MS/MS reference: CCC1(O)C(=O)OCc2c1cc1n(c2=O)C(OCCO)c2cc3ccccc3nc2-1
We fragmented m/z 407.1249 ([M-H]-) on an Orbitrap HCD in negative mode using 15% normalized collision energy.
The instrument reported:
[318.0996,100]  [363.1340,10][C21H19N2O4-]  [345.1227,9][C21H17N2O3-]  [333.1227,5][C20H17N2O3-]  [344.0782,4][C20H12N2O4-]  [407.1237,3][C22H19N2O6-]  [44.9977,3][CHO2-]  [301.0971,2][C19H13N2O2-]
